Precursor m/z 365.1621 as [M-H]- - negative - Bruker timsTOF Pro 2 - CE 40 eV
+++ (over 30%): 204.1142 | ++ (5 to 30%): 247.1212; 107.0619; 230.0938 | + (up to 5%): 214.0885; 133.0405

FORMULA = C20H22N4O3
SMILES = NC(=O)Nc1cccc(NC(=O)C2CCCN2C(=O)Cc2ccccc2)c1
